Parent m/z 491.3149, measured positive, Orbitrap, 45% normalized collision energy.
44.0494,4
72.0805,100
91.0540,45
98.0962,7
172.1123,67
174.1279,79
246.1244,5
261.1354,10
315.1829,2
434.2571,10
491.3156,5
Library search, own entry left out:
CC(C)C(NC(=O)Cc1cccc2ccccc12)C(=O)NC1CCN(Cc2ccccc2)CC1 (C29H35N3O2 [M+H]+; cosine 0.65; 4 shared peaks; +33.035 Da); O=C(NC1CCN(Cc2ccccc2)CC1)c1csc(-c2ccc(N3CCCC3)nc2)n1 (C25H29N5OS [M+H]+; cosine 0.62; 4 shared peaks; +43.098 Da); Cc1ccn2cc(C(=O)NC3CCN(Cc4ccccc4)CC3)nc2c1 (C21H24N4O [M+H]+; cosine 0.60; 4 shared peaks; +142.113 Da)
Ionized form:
[M+H]+
Neutral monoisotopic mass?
490.3056
Identify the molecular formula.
C28H38N6O2
Product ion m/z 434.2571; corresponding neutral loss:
C3H7N
Are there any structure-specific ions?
91.0540 = benzyl/tropylium
Proposed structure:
COc1cc2nc(N3CCCN(C)CC3)nc(NC3CCN(Cc4ccccc4)CC3)c2cc1OC
